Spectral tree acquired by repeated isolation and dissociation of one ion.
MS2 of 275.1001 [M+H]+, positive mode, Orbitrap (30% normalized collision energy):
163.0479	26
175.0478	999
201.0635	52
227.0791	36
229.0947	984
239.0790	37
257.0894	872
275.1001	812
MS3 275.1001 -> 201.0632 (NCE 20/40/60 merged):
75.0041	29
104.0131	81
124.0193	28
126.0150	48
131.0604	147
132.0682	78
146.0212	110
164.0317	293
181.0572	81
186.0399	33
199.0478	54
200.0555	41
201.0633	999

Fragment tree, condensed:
C12H14F3N2O2+ -(C3H6O2)-> C9H8F3N2+
{"formula": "C12H13F3N2O2", "smiles": "O=C(O)C1CCN(c2ccc(C(F)(F)F)cn2)CC1"}
